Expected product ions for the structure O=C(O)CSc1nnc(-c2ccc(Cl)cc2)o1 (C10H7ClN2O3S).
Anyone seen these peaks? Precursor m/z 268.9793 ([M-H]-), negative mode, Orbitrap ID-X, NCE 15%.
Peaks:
224.988 [0.118][C9H6ClN2OS-] 210.973 [0.186][C8H4ClN2OS-] 194.996 [1.000] 179.001 [0.717][C8H4ClN2O-] 41.998 [0.472]
